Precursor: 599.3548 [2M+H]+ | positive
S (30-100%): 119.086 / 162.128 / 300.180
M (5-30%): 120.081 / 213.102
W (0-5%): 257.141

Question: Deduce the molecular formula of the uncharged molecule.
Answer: C16H21N5O
Question: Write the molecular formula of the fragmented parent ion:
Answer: C32H43N10O2+
Question: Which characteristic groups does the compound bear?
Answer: lactam; tertiary amine; benzene ring
Question: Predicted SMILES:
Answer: Cc1ccc(C)c(CN(C)Cc2nnc3n2CCNC3=O)c1
Question: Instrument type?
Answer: Bruker timsTOF Pro 2
Question: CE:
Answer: stepped 20/40/60 eV
Question: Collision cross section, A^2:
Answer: 236.0
